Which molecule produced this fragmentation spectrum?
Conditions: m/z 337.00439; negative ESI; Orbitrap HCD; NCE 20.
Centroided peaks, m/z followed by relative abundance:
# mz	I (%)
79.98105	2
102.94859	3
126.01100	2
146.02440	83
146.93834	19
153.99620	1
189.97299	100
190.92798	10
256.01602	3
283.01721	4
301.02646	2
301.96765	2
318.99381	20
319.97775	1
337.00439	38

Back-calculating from [M-H]-, 337.00439 + 1.0073 yields a neutral mass of 338.0117 Da.
Tolerance 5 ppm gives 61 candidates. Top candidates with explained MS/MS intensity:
C12H7FN4O5S -1.3 ppm, 84%
C13H11N2O5PS -2.8 ppm, 85%
C14H11ClN2O4S -3.4 ppm, 86%
The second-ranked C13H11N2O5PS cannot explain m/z 283.01721, whereas C14H11ClN2O4S assigns it as C14H7N2O3S-.
Most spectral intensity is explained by C14H11ClN2O4S; it sits at -3.4 ppm with RDBE 10.
With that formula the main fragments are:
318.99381 C14H8ClN2O3S-, loss of water (H2O)
283.01721 C14H7N2O3S-, loss of ClH3O
256.01602 C14H7ClNO2-, loss of H3NO2S
189.97299 C6H5ClNO2S-, loss of C8H5NO2
146.02440 C8H4NO2-, loss of C6H6ClNO2S
Which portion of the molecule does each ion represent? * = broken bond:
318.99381 *C1(c2ccc(Cl)c(S(N)(=O)=O)c2)NC(=O)c2ccccc21
283.01721 *c1ccc(C2(*)NC(=O)c3ccccc32)cc1S(N)(=O)=O
256.01602 *c1cc(C2(O)NC(=O)c3ccccc32)ccc1Cl
189.97299 *c1ccc(Cl)c(S(N)(=O)=O)c1
Best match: chlorthalidone (C14H11ClN2O4S), SMILES NS(=O)(=O)c1cc(C2(O)NC(=O)c3ccccc32)ccc1Cl
